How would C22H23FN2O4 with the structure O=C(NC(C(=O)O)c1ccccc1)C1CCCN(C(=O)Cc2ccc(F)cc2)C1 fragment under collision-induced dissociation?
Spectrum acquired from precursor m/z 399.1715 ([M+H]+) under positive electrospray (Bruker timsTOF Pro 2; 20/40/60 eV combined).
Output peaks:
79.055|3
84.081|64 [C5H10N+]
106.066|16 [C7H8N+]
109.045|35 [C7H6F+]
112.076|100 [C6H10NO+]
220.114|24 [C13H15FNO+]
247.124|4 [C14H16FN2O+]
248.109|79 [C14H15FNO2+]
263.139|6 [C14H19N2O3+]
266.120|3
353.167|42 [C21H22FN2O2+]
381.161|6 [C22H22FN2O3+]
399.172|62 [C22H24FN2O4+]
